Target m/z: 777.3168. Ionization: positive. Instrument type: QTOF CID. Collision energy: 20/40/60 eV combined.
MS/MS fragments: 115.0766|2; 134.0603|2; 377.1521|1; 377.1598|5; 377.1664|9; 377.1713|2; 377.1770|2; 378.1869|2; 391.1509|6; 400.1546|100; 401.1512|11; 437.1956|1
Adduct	[2M+Na]+
Formula	C21H20FN5O
Fragments	400.1546 C21H20FN5NaO+
Name	4-{5-[(7-fluoro-4-propyl-1,2,3,4-tetrahydroquinoxalin-1-yl)methyl]-1,3,4-oxadiazol-2-yl}benzonitrile
Smiles	CCCN1CCN(Cc2nnc(-c3ccc(C#N)cc3)o2)c2cc(F)ccc21
